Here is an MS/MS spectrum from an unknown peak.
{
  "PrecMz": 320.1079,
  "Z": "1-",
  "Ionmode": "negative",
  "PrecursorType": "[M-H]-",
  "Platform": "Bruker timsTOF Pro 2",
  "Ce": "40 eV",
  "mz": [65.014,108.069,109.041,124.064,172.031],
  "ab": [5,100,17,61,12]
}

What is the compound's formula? C15H19N3O3S. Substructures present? aniline nitrogen; sulfonamide; benzene ring; imidazole. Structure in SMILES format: CC1CN(S(=O)(=O)c2c[nH]c(C(C)C)n2)c2ccccc2O1. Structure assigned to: 2-methyl-4-{[2-(propan-2-yl)-1H-imidazol-4-yl]sulfonyl}-3,4-dihydro-2H-1,4-benzoxazine.
